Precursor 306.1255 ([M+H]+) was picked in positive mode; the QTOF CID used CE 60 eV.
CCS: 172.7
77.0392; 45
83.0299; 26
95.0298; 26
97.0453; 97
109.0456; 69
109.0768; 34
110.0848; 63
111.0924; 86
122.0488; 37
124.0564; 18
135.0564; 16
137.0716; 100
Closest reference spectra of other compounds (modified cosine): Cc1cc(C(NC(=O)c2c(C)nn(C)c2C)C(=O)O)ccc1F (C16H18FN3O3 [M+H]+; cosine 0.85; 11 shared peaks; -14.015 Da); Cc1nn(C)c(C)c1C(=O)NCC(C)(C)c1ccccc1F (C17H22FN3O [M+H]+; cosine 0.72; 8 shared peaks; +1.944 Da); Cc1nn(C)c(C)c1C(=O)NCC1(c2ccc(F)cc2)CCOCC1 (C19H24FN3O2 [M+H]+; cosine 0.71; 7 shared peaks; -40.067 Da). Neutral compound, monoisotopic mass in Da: 305.1176. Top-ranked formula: C15H16FN3O3. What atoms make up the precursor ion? C15H17FN3O3+. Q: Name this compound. 2-(2-fluorophenyl)-2-[(1,3,5-trimethyl-1H-pyrazol-4-yl)formamido]acetic acid. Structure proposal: Cc1nn(C)c(C)c1C(=O)NC(C(=O)O)c1ccccc1F.
